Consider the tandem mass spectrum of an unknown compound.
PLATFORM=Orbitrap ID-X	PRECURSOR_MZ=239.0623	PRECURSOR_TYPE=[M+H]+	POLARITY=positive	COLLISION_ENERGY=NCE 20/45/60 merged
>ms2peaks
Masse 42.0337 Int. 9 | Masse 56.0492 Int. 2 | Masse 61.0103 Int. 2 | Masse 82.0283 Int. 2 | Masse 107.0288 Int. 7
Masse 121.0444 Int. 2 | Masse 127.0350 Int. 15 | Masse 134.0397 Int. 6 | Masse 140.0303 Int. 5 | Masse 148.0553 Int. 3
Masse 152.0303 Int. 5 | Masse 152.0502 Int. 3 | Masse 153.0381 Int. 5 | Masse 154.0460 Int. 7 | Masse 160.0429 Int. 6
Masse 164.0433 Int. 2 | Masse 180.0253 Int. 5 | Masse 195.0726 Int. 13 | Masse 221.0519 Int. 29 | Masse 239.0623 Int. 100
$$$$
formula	C11H8F2N2O2
smiles	c1c(F)ccc(-c2nn(C)cc2C(=O)O)c1F
